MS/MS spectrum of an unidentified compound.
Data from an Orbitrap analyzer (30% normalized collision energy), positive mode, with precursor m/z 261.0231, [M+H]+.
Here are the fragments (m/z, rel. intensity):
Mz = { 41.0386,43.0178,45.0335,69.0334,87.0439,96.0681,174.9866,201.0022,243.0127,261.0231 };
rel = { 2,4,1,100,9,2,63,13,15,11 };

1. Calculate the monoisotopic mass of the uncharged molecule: 260.0160
2. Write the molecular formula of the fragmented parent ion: C9H14BrN2O2+
3. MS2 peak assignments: 243.0127 C9H12BrN2O+, 201.0022 C7H10BrN2+, 174.9866 C5H8BrN2+, 87.0439 C4H7O2+, 69.0334 C4H5O+
4. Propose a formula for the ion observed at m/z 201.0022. C7H10BrN2+
5. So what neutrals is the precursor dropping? H2O (water) to 243.0127, C2H4O2 (acetic acid) to 201.0022
6. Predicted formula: C9H13BrN2O2
7. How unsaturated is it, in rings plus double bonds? 4
8. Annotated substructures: carboxylic acid, pyrazole, aryl bromide
9. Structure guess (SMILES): Cc1nn(C(C)CC(=O)O)c(C)c1Br
